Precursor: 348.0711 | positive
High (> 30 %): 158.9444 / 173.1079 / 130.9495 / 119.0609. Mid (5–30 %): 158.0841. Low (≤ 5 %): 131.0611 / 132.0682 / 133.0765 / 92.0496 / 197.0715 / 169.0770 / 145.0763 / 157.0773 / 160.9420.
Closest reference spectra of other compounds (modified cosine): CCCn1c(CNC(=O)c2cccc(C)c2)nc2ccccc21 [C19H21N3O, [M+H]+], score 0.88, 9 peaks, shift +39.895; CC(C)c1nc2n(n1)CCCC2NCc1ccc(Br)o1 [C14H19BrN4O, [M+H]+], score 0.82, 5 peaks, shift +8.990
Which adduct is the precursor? [M+H]+
Composition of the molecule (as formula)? C16H18BrN3O
Neutral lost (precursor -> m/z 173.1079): C5H6BrNO
Connectivity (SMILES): CC(C)C(NCc1ccc(Br)o1)c1nc2ccccc2[nH]1
MS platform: Bruker timsTOF Pro 2
CE: 40 eV
CCS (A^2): 167.3
